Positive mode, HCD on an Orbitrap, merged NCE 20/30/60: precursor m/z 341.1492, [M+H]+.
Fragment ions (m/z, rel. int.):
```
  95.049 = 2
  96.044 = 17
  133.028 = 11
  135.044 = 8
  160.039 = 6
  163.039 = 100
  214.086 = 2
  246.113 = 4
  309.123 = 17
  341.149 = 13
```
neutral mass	340.1423
precursor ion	C19H21N2O4+
formula	C19H20N2O4
smiles	COC(=O)c1ccccc1C(=O)N1CCC(Oc2cccnc2)CC1
